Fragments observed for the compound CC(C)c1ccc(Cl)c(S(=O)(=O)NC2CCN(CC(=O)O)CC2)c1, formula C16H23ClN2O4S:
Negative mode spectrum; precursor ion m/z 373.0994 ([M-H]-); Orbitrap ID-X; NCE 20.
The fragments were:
232.0207=0.186 C9H11ClNO2S-, 293.1335=0.025 C15H21N2O2S-, 329.1100=0.219 C15H22ClN2O2S-
373.0996=1.000 C16H22ClN2O4S-
